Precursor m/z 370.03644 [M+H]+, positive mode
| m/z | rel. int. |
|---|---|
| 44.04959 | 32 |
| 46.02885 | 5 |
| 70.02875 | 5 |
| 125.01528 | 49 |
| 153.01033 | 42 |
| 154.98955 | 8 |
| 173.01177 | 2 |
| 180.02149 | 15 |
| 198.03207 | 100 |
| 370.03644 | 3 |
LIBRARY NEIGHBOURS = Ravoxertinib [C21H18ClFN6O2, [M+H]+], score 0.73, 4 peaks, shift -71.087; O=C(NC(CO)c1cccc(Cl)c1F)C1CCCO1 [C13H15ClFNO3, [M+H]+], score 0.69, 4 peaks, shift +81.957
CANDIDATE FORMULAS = C14H4F5N5O2 (+1.8 ppm), C18H12Cl2F3N (-2.0 ppm), C15H13Cl2N3O4 (+2.3 ppm); 76 CHNOPSFCl formulas within 5 ppm
FORMULA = C15H13Cl2N3O4
PRECURSOR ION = C15H14Cl2N3O4+
FRAGMENTS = 198.03207 C9H9ClNO2+; 153.01033 C8H6ClO+; 125.01528 C7H6Cl+
RDBE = 10
SMILES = NCCOc1ccc(Cl)cc1C(=O)Nc1ccc([N+](=O)[O-])cc1Cl
NAME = 2-(2-aminoethoxy)-5-chloro-N-(2-chloro-4-nitrophenyl)benzamide
INSTRUMENT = Orbitrap ID-X
COLLISION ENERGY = stepped or merged NCE 20/30/60
